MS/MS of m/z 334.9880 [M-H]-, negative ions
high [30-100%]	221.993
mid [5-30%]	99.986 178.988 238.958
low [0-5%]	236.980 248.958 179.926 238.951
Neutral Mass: 335.9947
Formula: C12H8ClF3N2O2S
Smiles: O=C(NCc1csc(=O)[nH]1)c1ccc(Cl)c(C(F)(F)F)c1
Name: 4-chloro-N-[(2-oxo-2,3-dihydro-1,3-thiazol-4-yl)methyl]-3-(trifluoromethyl)benzamide
Instrument: Bruker timsTOF Pro 2
Collision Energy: 40 eV
Ccs: 188.2
